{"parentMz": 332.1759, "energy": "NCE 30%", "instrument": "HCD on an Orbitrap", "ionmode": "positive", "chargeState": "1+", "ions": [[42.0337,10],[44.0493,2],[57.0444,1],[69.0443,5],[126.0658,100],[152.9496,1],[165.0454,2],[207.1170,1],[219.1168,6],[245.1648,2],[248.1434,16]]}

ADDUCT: [M+H-H2O]+
FORMULA: C21H23N3O2
SMILES: c1ccc(-c2ccc(C3(O)CCN(Cc4nc(C)no4)CC3)cc2)cc1
